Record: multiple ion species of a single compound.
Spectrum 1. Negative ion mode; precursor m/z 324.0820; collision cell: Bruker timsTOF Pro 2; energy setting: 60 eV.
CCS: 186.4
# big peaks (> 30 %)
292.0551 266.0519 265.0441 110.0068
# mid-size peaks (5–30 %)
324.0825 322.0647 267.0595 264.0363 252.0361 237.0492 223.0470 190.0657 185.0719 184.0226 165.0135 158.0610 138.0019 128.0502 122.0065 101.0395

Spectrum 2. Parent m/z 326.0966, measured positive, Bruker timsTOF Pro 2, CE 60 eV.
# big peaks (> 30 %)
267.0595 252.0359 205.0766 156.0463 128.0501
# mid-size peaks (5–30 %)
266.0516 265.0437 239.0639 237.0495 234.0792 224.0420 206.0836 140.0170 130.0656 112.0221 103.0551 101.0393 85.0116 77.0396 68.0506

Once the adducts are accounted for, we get 325.0893 from 324.0820 as [M-H]-, 325.0893 from 326.0966 as [M+H]+.
Formula: C17H15N3O2S
Fragments: from the [M+H]+ precursor, 267.0595 C15H11N2OS+; 252.0359 C14H8N2OS+; 130.0656 C9H8N+; 128.0501 C9H6N+; 101.0393 C8H5+
Smiles: CNC(=O)c1ccc(C=Cc2nc(=O)c3c(C)csc3[nH]2)cc1
